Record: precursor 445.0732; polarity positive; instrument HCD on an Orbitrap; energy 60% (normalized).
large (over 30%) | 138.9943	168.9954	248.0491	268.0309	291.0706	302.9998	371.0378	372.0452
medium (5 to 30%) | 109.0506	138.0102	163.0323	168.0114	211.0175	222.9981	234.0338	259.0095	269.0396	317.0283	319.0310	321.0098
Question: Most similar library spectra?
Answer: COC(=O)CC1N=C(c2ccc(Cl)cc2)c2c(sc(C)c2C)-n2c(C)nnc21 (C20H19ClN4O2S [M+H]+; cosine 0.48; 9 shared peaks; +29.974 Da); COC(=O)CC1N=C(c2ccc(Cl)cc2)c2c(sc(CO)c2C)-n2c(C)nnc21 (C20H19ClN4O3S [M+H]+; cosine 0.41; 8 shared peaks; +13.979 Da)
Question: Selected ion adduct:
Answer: [M+H]+
Question: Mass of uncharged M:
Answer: 444.0659
Question: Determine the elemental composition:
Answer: C20H17ClN4O4S
Question: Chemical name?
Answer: PROTAC BET-binding moiety 2
Question: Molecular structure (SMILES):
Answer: COC(=O)CC1N=C(c2ccc(Cl)cc2)c2c(sc(C(=O)O)c2C)-n2c(C)nnc21
